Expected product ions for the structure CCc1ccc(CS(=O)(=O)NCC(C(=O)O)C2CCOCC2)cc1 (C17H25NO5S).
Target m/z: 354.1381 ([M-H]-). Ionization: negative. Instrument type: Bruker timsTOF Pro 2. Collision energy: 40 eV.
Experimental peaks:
  Peak m/z    rel_int annotation
   78.9725         69     HNO2S-
  143.0712          8   C7H11O3-
  172.0979         52  C8H14NO3-
  198.0598        100 C9H12NO2S-
Collision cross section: 184.8
